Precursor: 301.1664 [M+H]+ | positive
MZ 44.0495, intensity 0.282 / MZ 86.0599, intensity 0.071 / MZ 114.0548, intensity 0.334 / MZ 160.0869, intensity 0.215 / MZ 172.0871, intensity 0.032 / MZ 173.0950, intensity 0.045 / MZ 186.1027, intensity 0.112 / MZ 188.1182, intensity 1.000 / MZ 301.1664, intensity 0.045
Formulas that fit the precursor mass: C8H22ClFN8O (+0.7 ppm), C16H20N4O2 (+1.7 ppm), C13H21FN4O3 (-2.1 ppm), C13H24ClF3N2 (+3.7 ppm); 13 CHNOPSFCl formulas within 5 ppm
Neutral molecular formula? C16H20N4O2
Assign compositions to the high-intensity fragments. 188.1182 C11H14N3+; 186.1027 C11H12N3+; 172.0871 C10H10N3+; 160.0869 C9H10N3+; 114.0548 C5H8NO2+; 86.0599 C4H8NO+; 44.0495 C2H6N+
What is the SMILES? CC(=O)N(C)CC(=O)N1CCCc2c1ccc1c2ncn1C
MS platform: Orbitrap ID-X
CE: NCE 15/20/60 merged
